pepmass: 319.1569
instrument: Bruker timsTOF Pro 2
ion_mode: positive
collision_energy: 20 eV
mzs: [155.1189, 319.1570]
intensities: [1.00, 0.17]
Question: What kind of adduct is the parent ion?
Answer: [M+H]+
Question: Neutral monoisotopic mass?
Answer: 318.1492
Question: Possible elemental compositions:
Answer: C16H19FN4O2 (+1.3 ppm), C14H24FN2O3P (-3.9 ppm), C16H28ClO2P (-6.0 ppm), C19H26S2 (+6.4 ppm), C10H24ClFN4O4 (+8.2 ppm); 38 CHNOPSFCl formulas within 10 ppm
Question: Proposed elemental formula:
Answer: C16H19FN4O2
Question: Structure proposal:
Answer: CNC(=O)C1CCCN(Cc2nc(-c3ccc(F)cc3)no2)C1
